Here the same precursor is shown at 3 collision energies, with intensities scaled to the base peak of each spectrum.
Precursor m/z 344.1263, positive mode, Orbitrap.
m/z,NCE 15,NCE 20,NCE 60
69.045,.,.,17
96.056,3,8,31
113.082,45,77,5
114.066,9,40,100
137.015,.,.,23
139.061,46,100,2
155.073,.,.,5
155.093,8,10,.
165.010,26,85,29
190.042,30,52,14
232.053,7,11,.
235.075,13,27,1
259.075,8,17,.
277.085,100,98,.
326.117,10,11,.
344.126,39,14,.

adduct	[M+H]+
fragments	326.117 C17H17ClN5+; 277.085 C13H14ClN4O+; 259.075 C13H12ClN4+; 235.075 C11H12ClN4+; 232.053 C13H11ClNO+; 190.042 C11H9ClN+; 165.010 C9H6ClO+; 155.093 C6H11N4O+
formula	C17H18ClN5O
smiles	n1(C(CC(=O)NCc2ncn(C)n2)c2ccc(Cl)cc2)cccc1
name	3-(4-chlorophenyl)-N-[(1-methyl-1H-1,2,4-triazol-3-yl)methyl]-3-(1H-pyrrol-1-yl)propanamide
